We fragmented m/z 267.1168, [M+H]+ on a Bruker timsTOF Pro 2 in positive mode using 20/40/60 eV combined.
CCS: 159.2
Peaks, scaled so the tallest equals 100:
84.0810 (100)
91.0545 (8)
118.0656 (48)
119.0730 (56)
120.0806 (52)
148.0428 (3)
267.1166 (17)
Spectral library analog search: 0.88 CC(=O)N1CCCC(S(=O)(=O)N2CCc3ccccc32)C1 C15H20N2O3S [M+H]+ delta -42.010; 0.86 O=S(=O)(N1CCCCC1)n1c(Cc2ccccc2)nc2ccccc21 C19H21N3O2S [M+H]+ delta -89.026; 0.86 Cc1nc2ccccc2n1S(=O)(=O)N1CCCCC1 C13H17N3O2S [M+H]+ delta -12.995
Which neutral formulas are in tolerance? C13H18N2O2S (+2.3 ppm), C18H15FO (-4.4 ppm), C10H17ClF2N4 (-5.5 ppm), C10H16F2N2O4 (+6.4 ppm), C5H14F4N6O2 (-7.2 ppm); 20 CHNOPSFCl formulas within 10 ppm
Assigned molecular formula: C13H18N2O2S
Which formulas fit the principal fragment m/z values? 120.0806 C8H10N+, 119.0730 C8H9N+, 118.0656 C8H8N+, 91.0545 C7H7+, 84.0810 C5H10N+
Fingerprint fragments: 91.0545 = benzyl/tropylium; 84.0810 = tetrahydropyridinium (piperidine type)
Structure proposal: O=S(=O)(C1CCCNC1)N1CCc2ccccc21
